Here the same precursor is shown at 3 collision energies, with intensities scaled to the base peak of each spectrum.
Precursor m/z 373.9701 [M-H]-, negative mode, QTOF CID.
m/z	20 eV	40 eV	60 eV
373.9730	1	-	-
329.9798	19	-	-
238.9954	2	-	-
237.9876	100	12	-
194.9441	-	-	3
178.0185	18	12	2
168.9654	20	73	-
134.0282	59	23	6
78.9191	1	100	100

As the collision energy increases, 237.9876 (C10H9BrNO-) gives way to 78.9191 (Br-) as the dominant ion.
Fragments: 329.9798 C12H13BrNO3S-, 237.9876 C10H9BrNO-, 178.0185 C5H8NO4S-, 168.9654 C7H6Br-, 134.0282 C4H8NO2S-, 78.9191 Br-
Formula: C13H14BrNO5S
Smiles: O=C(O)C1CS(=O)(=O)CCN1C(=O)Cc1ccc(Br)cc1
Name: 4-[2-(4-bromophenyl)acetyl]-1,1-dioxo-1lambda6-thiomorpholine-3-carboxylic acid
